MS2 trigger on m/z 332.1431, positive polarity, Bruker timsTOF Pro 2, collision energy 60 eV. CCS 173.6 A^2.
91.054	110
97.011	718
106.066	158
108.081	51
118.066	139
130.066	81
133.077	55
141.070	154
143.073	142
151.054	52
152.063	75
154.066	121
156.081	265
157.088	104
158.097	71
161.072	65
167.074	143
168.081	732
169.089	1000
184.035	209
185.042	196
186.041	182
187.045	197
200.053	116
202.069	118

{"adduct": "[M+H]+", "neutral_mass": "331.1354", "formula": "C17H21N3O2S", "precursor_ion": "C17H22N3O2S+", "fragments": "156.081 C11H10N+, 143.073 C10H9N+, 118.066 C8H8N+, 106.066 C7H8N+, 97.011 C5H5S+", "smiles": "CCCC(=O)Nc1cccc(CNC(=O)NCc2cccs2)c1"}
